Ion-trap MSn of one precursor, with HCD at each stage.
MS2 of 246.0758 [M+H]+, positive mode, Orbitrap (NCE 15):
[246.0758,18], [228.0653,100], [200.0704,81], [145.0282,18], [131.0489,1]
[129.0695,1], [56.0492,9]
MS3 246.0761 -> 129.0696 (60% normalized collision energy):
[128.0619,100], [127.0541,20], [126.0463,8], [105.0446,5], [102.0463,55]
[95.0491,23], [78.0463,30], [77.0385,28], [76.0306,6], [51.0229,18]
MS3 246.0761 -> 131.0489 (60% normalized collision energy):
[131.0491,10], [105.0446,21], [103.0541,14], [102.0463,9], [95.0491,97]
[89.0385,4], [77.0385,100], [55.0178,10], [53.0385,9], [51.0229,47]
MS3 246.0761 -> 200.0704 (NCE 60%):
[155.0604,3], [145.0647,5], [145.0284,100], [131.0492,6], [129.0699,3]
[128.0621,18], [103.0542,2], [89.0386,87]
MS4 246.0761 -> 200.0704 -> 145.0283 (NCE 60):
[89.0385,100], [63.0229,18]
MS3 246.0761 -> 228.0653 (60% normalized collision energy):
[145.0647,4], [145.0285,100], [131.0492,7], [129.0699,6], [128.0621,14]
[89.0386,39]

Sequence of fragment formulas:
C13H12NO4+ -(CH2O2)-> C12H10NO2+ -(C3H5N)-> C9H5O2+
C13H12NO4+ -(H2O)-> C13H10NO3+
Which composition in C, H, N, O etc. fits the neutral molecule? C13H11NO4. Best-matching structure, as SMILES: O=C(NC1(C(=O)O)CC1)c1cc2ccccc2o1.
